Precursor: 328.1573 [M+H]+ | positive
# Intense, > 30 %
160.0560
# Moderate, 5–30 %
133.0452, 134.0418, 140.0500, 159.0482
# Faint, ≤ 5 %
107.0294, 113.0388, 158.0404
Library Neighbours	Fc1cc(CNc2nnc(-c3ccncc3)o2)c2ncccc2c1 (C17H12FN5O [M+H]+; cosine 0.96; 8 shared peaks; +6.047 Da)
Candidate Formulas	C14H27F2NOS2 (-0.6 ppm), C19H22ClN3 (-0.6 ppm), C17H18FN5O (+1.5 ppm); 36 CHNOPSFCl formulas within 10 ppm
Formula	C17H18FN5O
Precursor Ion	C17H19FN5O+
Fragments	160.0560 C10H7FN+; 159.0482 C10H6FN+; 140.0500 C10H6N+
Rdbe	11
Smiles	C1CC(c2nc(=O)[nH][nH]2)CN(Cc2cc(F)cc3cccnc23)C1
Instrument	Bruker timsTOF Pro 2
Collision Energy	60 eV
Ccs	173.9
